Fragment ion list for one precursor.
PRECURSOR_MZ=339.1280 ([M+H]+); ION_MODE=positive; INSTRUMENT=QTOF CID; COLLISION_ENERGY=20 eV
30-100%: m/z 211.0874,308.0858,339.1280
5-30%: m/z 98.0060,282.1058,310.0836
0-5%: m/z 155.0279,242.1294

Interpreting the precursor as [M+H]+ gives M = 339.1280 - 1.0073, i.e. 338.1207 Da.
The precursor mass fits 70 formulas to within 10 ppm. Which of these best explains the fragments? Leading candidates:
C10H20ClFN8S +0.9 ppm, 93%
C12H17F3N4O4 +1.6 ppm, 91%
C15H19FN4O2S -1.6 ppm, 93%
C18H18N4OS +1.7 ppm, 97%
We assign C18H18N4OS, which fits the MS/MS peaks best (+1.7 ppm; RDBE = 12).
Interpreting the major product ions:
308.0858 C17H14N3OS+, loss of methylamine (CH5N)
242.1294 C14H16N3O+, loss of C4H3NS
211.0874 C13H11N2O+, loss of C5H8N2S
98.0060 C4H4NS+, loss of C14H15N3O
Substructures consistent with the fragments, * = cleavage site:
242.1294 *N(C)C(=O)c1cc(C2CC2)nn1-c1ccccc1
211.0874 *C(=O)c1cc(C2CC2)nn1-c1ccccc1
98.0060 *Cc1cscn1
Answer: 3-cyclopropyl-N-methyl-1-phenyl-N-[(1,3-thiazol-4-yl)methyl]-1H-pyrazole-5-carboxamide; C18H18N4OS; CN(Cc1cscn1)C(=O)c1cc(C2CC2)nn1-c1ccccc1
